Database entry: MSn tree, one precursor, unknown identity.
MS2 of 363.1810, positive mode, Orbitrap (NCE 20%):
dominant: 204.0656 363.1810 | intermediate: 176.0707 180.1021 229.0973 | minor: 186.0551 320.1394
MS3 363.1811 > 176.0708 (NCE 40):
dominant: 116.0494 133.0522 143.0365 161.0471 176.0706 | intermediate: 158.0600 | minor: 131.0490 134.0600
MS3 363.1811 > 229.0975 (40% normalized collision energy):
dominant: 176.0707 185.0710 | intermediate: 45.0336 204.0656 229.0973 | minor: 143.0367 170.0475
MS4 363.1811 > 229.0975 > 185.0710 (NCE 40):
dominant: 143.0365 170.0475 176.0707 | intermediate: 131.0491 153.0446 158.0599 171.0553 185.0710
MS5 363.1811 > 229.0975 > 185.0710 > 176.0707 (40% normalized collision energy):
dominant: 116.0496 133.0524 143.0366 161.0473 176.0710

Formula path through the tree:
C21H23N4O2+ -(C8H10N2)-> C13H13N2O2+ -(C2H4O)-> C11H9N2O+
adduct: [M+H]+
formula: C21H22N4O2
smiles: c1nccc(C)c1N1CCN(C(=O)c2cc3ccccc3c(OC)n2)CC1
